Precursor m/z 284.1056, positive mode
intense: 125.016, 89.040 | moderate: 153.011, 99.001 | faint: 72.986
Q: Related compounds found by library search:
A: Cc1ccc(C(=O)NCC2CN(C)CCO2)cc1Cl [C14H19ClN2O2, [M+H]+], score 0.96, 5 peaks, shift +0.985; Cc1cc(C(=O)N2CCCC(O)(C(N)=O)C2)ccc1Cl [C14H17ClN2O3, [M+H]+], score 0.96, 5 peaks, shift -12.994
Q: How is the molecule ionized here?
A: [M+H]+
Q: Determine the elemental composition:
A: C14H18ClNO3
Q: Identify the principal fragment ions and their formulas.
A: 153.011 C8H6ClO+; 125.016 C7H6Cl+; 89.040 C7H5+
Q: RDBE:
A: 6
Q: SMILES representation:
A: CC(C)CC(NC(=O)c1cccc(C)c1Cl)C(=O)O
Q: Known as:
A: (2S)-2-[(2-chloro-3-methylphenyl)formamido]-4-methylpentanoic acid
Q: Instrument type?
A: Bruker timsTOF Pro 2
Q: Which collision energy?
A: 60 eV
Q: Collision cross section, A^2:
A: 162.9
